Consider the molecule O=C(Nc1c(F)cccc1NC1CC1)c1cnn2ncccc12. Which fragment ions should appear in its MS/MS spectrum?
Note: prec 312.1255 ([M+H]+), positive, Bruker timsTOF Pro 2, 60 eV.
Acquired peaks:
(146.036 m/z, 100)
(90.035 m/z, 8)
(118.041 m/z, 7)
(91.030 m/z, 3)
